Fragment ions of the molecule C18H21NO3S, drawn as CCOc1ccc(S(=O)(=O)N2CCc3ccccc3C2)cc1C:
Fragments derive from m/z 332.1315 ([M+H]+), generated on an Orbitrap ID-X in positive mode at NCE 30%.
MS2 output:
{123.044|7; 125.015|7; 132.081|44 "C9H10N+"; 151.075|31; 153.091|22; 199.042|100 "C9H11O3S+"}
